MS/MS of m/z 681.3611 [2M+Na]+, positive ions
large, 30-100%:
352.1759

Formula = C17H23N5O2
Instrument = Bruker timsTOF Pro 2
Collision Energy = stepped 20/40/60 eV
Ccs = 267.0
